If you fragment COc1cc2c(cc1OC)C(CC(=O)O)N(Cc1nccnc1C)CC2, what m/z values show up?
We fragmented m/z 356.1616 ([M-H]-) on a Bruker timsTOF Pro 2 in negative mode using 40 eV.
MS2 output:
dominant, over 30% at m/z 147.045 162.068.
intermediate, 5 to 30% at m/z 107.062 144.082 282.126 176.072 149.060.
minor, up to 5% at m/z 146.037 191.095.
Ion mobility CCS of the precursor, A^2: 192.7
